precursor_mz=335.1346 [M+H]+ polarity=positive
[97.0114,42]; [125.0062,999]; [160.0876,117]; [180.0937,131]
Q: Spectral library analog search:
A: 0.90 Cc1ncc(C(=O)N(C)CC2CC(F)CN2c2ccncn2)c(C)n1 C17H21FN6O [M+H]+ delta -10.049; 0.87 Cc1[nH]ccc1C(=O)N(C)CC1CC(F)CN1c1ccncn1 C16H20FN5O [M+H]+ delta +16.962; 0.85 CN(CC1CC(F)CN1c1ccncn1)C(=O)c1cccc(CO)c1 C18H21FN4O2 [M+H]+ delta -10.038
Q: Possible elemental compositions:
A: C13H26ClF2O3P (-0.9 ppm), C10H18F4N4O4 (+2.7 ppm), C16H19FN4OS (+2.9 ppm), C13H23FN4OS2 (-7.2 ppm); 62 CHNOPSFCl formulas within 10 ppm
Q: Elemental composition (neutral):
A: C16H19FN4OS
Q: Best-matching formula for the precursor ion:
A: C16H20FN4OS+
Q: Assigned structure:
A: Cc1cscc1C(=O)N(C)CC1CC(F)CN1c1cccnn1
Q: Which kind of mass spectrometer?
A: Bruker timsTOF Pro 2
Q: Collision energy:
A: 40 eV
Q: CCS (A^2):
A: 176.3
